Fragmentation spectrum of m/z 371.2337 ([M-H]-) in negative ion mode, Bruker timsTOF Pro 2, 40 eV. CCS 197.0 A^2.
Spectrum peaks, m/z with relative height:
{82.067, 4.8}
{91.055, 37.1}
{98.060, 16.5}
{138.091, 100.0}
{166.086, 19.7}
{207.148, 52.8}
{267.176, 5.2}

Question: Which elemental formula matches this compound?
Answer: C22H32N2O3
Question: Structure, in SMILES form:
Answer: CC(=O)NC1(C(=O)N2CCC(OCCc3ccccc3)CC2)CCCCC1
